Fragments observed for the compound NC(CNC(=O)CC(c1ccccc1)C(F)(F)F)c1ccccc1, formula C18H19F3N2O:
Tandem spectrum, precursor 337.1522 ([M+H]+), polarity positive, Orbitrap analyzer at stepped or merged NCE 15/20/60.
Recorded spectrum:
S > 30 %: 120.080, 320.126, 109.045. M 5–30 %: 103.054, 173.057, 93.070. W ≤ 5 %: 337.152, 153.051.
